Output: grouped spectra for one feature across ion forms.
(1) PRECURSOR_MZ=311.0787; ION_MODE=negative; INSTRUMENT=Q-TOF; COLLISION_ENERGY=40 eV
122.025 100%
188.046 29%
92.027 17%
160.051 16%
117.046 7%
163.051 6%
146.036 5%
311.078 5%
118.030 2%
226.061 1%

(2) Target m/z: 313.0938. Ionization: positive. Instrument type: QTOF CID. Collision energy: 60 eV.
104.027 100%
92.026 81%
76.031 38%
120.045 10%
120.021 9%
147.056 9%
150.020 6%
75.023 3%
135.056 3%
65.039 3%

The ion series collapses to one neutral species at 312.0860 from 311.0787 as [M-H]-; 312.0865 from 313.0938 as [M+H]+.
{"formula": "C15H12N4O4", "fragments": "from the [M-H]- precursor, 188.046 C9H6N3O2-; 160.051 C8H6N3O-; 146.036 C7H4N3O-; 122.025 C6H4NO2-; 117.046 C7H5N2-", "smiles": "Cc1oc2ncnc(NC(=O)c3ccc([N+](=O)[O-])cc3)c2c1C"}
